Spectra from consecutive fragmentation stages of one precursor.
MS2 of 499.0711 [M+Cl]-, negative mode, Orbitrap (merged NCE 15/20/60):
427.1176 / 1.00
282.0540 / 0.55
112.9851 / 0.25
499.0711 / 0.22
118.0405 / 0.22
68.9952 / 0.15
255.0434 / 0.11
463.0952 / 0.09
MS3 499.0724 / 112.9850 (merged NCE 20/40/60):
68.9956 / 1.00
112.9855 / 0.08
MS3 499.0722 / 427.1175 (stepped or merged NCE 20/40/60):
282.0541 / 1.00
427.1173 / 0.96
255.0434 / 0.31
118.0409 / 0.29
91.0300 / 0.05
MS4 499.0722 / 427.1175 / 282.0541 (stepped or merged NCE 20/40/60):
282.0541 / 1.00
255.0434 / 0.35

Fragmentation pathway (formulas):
C22H18Cl3N8-, minus Cl2H2 gives C22H16ClN8-
{"formula": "C22H18Cl2N8", "class": "Diazines / Pyrimidines and pyrimidine derivatives", "smiles": "Cc1cnc(-c2cnc(NCCNc3ccc(C#N)cn3)nc2-c2ccc(Cl)cc2Cl)[nH]1"}
